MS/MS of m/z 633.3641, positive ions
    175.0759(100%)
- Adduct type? [2M+H]+
- Which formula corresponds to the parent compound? C18H24N2O3
- Formula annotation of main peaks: 175.0759 C11H11O2+
- Structure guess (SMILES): c1(OC)ccc(C(=O)NC2CCC(=O)NC2(C)C)cc1C1CC1
- Instrument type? Bruker timsTOF Pro 2
- CE: 60 eV
- CCS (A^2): 256.7
